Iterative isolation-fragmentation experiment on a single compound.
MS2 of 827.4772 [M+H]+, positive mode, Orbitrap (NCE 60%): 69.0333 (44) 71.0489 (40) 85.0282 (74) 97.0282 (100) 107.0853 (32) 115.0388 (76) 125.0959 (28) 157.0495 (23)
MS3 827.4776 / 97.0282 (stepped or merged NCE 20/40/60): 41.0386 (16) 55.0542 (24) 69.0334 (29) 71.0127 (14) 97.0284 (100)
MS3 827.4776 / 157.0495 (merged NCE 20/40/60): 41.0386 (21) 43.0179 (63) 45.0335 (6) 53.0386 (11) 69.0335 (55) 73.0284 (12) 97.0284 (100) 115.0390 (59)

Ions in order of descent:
C43H71O15+, minus C38H66O13 gives C5H5O2+
C43H71O15+, minus C36H62O11 gives C7H9O4+
formula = C43H70O15
class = Steroids and steroid derivatives / Steroidal glycosides
smiles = CC(=O)OC1C(OC2CCC34CC35CCC3(C)C(C6(C)CCC(C(C)(C)O)O6)C(O)CC3(C)C5CC(OC3OC(CO)C(O)C(O)C3O)C4C2(C)C)OCC(O)C1O
name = Astragaloside II
